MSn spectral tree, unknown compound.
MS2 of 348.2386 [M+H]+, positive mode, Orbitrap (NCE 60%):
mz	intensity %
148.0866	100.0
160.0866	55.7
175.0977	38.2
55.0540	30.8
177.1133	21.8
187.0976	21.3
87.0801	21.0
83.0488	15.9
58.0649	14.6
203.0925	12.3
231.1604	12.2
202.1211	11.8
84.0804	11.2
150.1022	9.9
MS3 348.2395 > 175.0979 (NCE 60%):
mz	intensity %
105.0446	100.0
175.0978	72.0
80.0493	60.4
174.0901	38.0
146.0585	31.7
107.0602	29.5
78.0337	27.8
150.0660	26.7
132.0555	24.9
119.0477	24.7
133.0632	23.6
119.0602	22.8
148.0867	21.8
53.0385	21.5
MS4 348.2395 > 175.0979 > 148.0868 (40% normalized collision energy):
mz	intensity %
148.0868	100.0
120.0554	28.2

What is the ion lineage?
C18H30N5O2+ -(C9H19NO2)-> C9H11N4+ -(CHN)-> C8H10N3+
Q: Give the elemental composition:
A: C18H29N5O2
Q: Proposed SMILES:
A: CCC(C)(OC)C(=O)N1CCc2nc(N3CCN(C)CC3)ncc2C1
